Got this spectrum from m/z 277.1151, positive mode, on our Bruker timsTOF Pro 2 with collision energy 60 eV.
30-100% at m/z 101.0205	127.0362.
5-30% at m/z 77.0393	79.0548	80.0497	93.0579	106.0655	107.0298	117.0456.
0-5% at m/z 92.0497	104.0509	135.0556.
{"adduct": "[M+H]+", "formula": "C15H14F2N2O", "groups": "amide; benzene ring; aryl fluoride", "smiles": "O=C(NCc1cc(F)cc(F)c1)c1[nH]ccc1C1CC1"}
